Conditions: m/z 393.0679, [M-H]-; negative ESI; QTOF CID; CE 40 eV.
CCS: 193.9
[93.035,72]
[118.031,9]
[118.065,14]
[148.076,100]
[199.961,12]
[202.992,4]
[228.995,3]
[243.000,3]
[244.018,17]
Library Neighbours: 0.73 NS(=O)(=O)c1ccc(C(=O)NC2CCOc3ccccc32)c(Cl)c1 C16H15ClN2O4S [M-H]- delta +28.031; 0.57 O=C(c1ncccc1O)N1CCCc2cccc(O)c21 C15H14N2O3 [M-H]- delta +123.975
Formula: C18H19ClN2O4S
Fragments: 148.076 C9H10NO-; 118.065 C8H8N-; 118.031 C7H4NO-; 93.035 C6H5O-
Rdbe: 10
Smiles: c1cccc2c1OC(C)C2NC(=O)NCc1ccc(S(C)(=O)=O)c(Cl)c1
Name: 1-[(3-chloro-4-methanesulfonylphenyl)methyl]-3-(2-methyl-2,3-dihydro-1-benzofuran-3-yl)urea
